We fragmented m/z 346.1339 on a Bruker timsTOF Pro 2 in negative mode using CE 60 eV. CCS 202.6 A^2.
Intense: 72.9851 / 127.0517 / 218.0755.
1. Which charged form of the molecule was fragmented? [M-H]-
2. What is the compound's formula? C16H21N5O2S
3. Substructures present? amide; urea; benzene ring
4. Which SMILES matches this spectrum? CCNC(=O)CNC(=O)Nc1nnc(C(C)(C)c2ccccc2)s1
